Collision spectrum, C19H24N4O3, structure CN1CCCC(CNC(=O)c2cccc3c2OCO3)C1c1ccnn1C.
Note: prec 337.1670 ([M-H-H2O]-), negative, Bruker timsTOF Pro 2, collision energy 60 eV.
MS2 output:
Tall	92.039 [C5H4N2-]	93.046 [C5H5N2-]	149.060	164.084 [C8H10N3O-]
Medium	91.030 [C5H3N2-]	120.033	121.040	136.088 [C7H10N3-]	148.052	162.067 [C8H8N3O-]
Short	65.016 [C3HN2-]	106.054 [C6H6N2-]	134.073 [C7H8N3-]
